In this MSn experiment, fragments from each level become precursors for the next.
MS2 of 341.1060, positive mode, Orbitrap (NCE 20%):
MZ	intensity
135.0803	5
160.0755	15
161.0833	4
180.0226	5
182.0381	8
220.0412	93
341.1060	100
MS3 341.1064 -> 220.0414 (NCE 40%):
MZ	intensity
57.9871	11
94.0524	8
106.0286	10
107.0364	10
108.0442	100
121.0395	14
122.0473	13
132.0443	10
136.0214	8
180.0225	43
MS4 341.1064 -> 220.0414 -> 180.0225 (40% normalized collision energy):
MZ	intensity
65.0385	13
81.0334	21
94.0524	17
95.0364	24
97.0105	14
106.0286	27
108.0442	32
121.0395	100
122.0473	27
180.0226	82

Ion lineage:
C17H17N4O2S+ -(C8H9O)-> C9H8N4OS+ -(C2H2N)-> C7H6N3OS+
Question: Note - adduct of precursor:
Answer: [M+H]+
Question: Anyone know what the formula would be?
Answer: C17H16N4O2S
Question: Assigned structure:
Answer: Cc1ccc(OCc2nn3c(-c4ccoc4C)nnc3s2)cc1C
